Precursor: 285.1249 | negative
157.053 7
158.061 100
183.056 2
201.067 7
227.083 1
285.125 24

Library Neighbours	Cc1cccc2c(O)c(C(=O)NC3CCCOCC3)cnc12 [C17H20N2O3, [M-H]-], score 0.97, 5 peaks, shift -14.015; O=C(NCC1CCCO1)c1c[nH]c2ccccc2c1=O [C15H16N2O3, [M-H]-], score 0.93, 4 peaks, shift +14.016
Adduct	[M-H]-
Formula	C16H18N2O3
Smiles	C1(NC(=O)c2cnc3c(C)cccc3c2O)CCOCC1
Name	4-hydroxy-8-methyl-N-(oxan-4-yl)quinoline-3-carboxamide
Instrument	Bruker timsTOF Pro 2
Collision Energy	40 eV
Ccs	170.5
